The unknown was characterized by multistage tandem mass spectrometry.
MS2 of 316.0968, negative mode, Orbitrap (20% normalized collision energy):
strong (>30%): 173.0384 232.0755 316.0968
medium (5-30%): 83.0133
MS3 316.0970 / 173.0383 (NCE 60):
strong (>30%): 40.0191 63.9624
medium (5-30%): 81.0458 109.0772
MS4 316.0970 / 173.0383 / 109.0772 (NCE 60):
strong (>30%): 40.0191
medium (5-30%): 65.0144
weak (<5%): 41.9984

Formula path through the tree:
C12H18N3O5S-, minus C6H9NO3 gives C6H9N2O2S-, minus O2S gives C6H9N2-
{"adduct": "[M-H]-", "formula": "C12H19N3O5S", "smiles": "CCn1cc(S(=O)(=O)N2CCOC(CC(=O)O)C2)nc1C"}
